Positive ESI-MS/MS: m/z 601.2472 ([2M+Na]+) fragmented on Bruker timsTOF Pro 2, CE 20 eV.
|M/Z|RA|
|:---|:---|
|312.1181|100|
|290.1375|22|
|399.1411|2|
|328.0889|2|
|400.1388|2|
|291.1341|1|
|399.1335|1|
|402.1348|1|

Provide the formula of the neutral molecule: C12H15N7O2
